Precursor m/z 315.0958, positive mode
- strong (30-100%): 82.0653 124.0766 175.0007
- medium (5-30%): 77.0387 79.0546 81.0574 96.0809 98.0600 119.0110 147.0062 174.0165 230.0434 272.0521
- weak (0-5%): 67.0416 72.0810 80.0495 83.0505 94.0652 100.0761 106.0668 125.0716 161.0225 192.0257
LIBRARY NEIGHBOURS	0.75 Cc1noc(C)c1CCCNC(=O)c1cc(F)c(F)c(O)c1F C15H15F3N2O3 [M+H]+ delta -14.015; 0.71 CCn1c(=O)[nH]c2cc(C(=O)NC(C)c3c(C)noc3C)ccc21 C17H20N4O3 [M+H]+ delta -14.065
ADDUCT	[M+H]+
FORMULA	C14H13F3N2O3
SMILES	c1(F)cc(C(=O)NC(C)c2c(C)noc2C)c(F)c(O)c1F
INSTRUMENT	Bruker timsTOF Pro 2
COLLISION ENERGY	40 eV
CCS	169.0
